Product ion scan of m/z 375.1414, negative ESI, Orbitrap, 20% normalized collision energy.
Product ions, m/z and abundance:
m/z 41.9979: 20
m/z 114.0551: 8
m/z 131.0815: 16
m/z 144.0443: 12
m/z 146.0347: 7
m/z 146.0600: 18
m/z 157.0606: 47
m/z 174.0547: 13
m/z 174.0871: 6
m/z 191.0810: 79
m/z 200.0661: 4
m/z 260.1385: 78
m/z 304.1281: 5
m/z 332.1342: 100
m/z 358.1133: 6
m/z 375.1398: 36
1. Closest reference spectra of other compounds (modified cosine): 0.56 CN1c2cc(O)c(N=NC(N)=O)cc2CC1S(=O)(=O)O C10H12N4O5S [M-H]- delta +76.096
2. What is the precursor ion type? [M-H]-
3. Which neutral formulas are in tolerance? C11H20F4N6O4 (+1.2 ppm), C16H20N6O5 (-2.2 ppm), C16H25F5O2S (-2.3 ppm), C15H31F2O2PS2 (+4.2 ppm); 53 CHNOPSFCl formulas within 5 ppm
4. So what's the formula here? C16H20N6O5
5. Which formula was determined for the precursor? C16H19N6O5-
6. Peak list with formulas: 332.1342 C15H18N5O4-; 131.0815 C5H11N2O2-; 41.9979 CNO-
7. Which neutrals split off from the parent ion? CHNO (isocyanic acid) to 332.1342
8. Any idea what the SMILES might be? CC(C(=O)NC(CCCNC(N)=O)C(=O)O)n1nnc2ccccc2c1=O
9. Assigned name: N~5~-carbamoyl-N~2~-((2S)-2-(4-oxo-1,2,3-benzotriazin-3(4H)-yl)propanoyl)-L-ornithine
